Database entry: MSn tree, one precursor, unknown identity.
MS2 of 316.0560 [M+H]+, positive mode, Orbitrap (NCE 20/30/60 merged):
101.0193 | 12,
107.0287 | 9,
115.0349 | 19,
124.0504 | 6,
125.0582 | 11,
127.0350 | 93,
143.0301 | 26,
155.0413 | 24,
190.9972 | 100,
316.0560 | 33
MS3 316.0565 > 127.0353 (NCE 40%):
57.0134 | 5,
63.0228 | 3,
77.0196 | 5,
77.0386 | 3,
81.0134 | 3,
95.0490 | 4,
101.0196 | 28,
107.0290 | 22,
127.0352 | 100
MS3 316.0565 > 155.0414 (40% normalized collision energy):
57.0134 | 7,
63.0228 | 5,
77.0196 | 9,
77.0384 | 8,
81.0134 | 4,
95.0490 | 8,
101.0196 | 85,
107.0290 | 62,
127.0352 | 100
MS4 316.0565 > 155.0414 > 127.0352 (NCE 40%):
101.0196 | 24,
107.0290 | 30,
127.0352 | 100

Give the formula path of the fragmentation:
C12H12F2N3O3S+ -(C5H7N3O3S)-> C7H5F2+
Question: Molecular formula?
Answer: C12H11F2N3O3S
Question: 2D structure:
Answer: Cc1cc(F)c(S(=O)(=O)Nc2nnc(C3CC3)o2)cc1F
Question: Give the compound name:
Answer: N-(5-cyclopropyl-1,3,4-oxadiazol-2-yl)-2,5-difluoro-4-methylbenzene-1-sulfonamide
